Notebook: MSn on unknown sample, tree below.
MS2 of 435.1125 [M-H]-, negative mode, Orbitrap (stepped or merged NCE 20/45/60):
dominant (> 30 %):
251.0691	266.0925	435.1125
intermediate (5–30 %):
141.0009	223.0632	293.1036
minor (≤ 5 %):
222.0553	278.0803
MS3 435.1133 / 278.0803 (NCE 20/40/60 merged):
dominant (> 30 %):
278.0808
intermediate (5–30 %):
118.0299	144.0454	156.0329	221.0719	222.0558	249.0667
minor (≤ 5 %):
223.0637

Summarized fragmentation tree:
C22H19N4O4S-, minus C7H9O2S gives C15H10N4O2-
What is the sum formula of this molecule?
C22H20N4O4S
What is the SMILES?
COc1ccc(-c2cc3nc4c(c(=O)n3[nH]2)CN(S(=O)(=O)c2ccccc2)CC4)cc1
